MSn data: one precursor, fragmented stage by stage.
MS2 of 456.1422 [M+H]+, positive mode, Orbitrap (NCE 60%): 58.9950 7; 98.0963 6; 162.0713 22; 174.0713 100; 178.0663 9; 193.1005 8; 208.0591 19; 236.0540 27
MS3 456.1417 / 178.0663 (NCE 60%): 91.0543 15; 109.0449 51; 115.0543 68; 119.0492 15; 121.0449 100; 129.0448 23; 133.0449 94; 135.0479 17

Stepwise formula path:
C20H27FN3O4S2+, minus C10H18N2O3S2 gives C10H9FNO+
Q: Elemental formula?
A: C20H26FN3O4S2
Q: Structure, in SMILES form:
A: CS(=O)(=O)NCC1CCCCN1C(=O)C1CSC2(c3ccc(F)cc3)CCC(=O)N12
